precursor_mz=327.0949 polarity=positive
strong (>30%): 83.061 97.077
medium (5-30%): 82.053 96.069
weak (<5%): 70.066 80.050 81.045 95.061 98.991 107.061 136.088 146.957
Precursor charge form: [M+H]+
Neutral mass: 326.0871
Best-fit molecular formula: C13H18N4O2S2
Precursor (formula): C13H19N4O2S2+
Loss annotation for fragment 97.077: C8H10N2O2S2
Inferred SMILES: CN1CCN(S(=O)(=O)c2cccs2)CC1c1nccn1C
MS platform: Bruker timsTOF Pro 2
Energy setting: 60 eV
CCS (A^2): 166.8
